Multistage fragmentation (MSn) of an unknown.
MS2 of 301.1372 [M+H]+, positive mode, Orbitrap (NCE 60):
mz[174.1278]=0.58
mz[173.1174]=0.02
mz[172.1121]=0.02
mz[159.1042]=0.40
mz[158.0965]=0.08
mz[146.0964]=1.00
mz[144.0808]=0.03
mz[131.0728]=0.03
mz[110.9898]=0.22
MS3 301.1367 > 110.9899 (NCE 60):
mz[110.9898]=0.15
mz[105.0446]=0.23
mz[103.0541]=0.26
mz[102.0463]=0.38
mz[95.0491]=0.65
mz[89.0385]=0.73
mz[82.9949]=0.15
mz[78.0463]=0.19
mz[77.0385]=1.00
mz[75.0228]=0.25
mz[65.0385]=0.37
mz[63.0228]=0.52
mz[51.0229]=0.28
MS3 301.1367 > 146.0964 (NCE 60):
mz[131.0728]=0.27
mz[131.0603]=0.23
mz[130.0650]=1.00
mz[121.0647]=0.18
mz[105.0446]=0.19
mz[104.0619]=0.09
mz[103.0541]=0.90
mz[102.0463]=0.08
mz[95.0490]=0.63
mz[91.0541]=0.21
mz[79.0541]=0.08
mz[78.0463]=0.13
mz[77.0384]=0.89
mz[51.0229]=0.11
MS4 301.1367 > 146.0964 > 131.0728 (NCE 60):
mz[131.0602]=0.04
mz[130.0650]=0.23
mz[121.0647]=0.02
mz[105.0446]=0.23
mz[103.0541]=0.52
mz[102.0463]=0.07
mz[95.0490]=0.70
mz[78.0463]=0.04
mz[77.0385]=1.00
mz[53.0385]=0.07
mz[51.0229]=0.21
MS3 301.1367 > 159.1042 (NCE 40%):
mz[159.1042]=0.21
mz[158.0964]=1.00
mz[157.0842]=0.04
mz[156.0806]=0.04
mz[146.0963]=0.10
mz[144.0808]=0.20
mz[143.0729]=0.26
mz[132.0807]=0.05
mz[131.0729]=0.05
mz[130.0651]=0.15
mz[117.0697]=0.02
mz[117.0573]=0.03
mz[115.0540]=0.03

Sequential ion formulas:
C17H21N2OS+ -(C12H18N2)-> C5H3OS+
C17H21N2OS+ -(C7H9NOS)-> C10H12N+ -(CH3)-> C9H9N+
C17H21N2OS+ -(C6H8NOS)-> C11H13N+
Anyone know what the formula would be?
C17H20N2OS
Assigned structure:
CN1CCCc2cc(CCNC(=O)c3cccs3)ccc21
